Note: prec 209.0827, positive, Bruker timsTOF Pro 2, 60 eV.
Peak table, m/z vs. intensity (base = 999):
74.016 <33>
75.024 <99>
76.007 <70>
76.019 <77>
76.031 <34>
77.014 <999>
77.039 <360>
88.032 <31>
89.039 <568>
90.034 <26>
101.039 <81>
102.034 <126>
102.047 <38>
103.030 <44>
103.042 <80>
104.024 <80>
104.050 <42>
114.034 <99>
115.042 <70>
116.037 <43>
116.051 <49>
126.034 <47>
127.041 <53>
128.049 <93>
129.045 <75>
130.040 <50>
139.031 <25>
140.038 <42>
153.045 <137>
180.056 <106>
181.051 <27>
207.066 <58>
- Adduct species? [M+H-CH3OH]+
- Which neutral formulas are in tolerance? C13H12N4O (+2.2 ppm), C12H17ClN2O (-5.4 ppm), C10H18F2O2S (+8.7 ppm); 14 CHNOPSFCl formulas within 10 ppm
- Elemental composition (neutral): C13H12N4O
- What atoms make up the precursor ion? C12H9N4+
- Can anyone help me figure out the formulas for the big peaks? 180.056 C11H6N3+; 153.045 C10H5N2+; 102.034 C7H4N+; 101.039 C8H5+; 89.039 C7H5+; 77.039 C6H5+; 77.014 C4HN2+; 75.024 C6H3+
- Structure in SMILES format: COCc1cccc(Nc2cncc(C#N)n2)c1
